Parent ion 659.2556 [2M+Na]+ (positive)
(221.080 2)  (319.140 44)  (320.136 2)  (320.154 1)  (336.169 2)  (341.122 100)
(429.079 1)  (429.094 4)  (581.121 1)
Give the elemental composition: C15H18N4O4
SMILES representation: C1(CNC(=O)c2cnc3c(c2)c(=O)[nH]c(=O)n3CC)CCOC1
Instrument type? Bruker timsTOF Pro 2
Energy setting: 20 eV
Collision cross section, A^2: 235.5
